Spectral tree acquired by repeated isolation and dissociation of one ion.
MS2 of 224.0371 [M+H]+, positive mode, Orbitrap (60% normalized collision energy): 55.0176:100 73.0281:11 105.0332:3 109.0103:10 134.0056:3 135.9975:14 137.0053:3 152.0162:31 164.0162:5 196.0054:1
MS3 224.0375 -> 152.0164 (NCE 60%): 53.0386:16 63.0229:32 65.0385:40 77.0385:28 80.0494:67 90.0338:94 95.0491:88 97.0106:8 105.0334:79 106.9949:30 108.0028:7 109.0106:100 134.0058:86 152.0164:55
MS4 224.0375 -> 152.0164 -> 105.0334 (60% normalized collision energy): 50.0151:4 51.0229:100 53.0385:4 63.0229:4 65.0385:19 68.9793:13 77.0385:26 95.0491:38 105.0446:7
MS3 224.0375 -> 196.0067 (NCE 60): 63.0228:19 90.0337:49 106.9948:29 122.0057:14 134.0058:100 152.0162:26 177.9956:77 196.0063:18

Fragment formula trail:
C10H10NO3S+ -(C3H4O2)-> C7H6NOS+ -(HNS)-> C7H5O+
C10H10NO3S+ -(C2H4)-> C8H6NO3S+
Which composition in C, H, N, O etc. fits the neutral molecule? C10H9NO3S. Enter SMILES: O=C(O)CCn1sc2ccccc2c1=O.
